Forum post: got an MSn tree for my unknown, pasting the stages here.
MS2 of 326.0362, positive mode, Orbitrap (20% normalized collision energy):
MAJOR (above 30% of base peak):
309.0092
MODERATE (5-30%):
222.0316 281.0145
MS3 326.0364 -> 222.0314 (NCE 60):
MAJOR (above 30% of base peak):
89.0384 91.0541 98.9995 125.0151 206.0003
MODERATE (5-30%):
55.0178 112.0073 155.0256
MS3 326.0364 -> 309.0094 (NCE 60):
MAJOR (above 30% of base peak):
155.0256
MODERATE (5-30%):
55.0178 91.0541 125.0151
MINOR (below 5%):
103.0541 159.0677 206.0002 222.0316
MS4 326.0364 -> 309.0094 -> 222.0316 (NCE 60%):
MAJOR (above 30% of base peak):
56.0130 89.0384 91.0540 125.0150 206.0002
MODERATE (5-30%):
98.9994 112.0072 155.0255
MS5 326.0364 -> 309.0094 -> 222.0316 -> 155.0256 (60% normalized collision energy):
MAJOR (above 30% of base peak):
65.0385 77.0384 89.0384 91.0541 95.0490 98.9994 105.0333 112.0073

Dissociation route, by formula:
C13H13ClN3O3S+ -(H3N)-> C13H10ClN2O3S+
1. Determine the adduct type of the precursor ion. [M+H]+
2. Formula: C13H12ClN3O3S
3. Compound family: Pyrimidines and pyrimidine derivatives
4. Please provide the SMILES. COc1ccc(Cl)cc1-c1cc(=O)[nH]c(=S)n1CC(N)=O
